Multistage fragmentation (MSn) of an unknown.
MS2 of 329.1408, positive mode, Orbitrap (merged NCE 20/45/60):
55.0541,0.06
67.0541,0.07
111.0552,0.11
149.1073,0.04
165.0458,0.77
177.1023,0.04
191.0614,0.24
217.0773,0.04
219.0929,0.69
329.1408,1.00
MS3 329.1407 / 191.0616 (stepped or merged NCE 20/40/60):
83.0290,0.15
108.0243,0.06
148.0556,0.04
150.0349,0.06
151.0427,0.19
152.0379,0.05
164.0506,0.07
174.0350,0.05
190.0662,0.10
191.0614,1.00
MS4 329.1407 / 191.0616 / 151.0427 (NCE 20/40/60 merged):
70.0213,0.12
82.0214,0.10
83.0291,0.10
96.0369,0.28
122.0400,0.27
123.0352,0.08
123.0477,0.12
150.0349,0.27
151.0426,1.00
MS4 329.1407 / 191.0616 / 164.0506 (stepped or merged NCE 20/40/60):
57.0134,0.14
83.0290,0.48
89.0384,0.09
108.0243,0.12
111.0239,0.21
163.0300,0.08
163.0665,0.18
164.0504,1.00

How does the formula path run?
C17H18FN4O2+, minus C7H10N2O gives C10H8FN2O+, minus C2H2N gives C8H6FNO+
C17H18FN4O2+, minus C7H10N2O gives C10H8FN2O+, minus CHN gives C9H7FNO+
1. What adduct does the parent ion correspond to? [M+H]+
2. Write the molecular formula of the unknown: C17H17FN4O2
3. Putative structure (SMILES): Cc1ccc(OCC2CCN(c3nc4ccc(F)cc4o3)C2)nn1
